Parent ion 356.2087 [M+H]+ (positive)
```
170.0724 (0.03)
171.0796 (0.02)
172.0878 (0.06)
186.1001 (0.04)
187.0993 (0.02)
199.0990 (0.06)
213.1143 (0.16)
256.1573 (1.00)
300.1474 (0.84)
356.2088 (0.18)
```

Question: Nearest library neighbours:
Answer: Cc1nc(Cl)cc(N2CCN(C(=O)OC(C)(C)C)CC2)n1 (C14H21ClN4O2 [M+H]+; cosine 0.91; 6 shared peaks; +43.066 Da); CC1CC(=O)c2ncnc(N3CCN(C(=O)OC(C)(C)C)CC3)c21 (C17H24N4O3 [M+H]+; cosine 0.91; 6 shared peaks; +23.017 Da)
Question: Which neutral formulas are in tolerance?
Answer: C16H34FNO2S2 (-0.2 ppm), C13H31Cl2N7 (-1.1 ppm), C19H25N5O2 (+1.7 ppm), C13H27F2N5O4 (-4.8 ppm), C16H31F2NO3S (+6.1 ppm); 34 CHNOPSFCl formulas within 10 ppm
Question: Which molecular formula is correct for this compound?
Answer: C19H25N5O2
Question: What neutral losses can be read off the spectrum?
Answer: C4H8 (butene) to 300.1474; C5H8O2 (a Boc group, as isobutene + CO2) to 256.1573
Question: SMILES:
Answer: O(C(=O)N1CCN(c2cc(C)nc(-c3ccncc3)n2)CC1)C(C)(C)C
Question: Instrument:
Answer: Bruker timsTOF Pro 2
Question: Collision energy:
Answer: 20/40/60 eV combined
Question: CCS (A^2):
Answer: 199.0
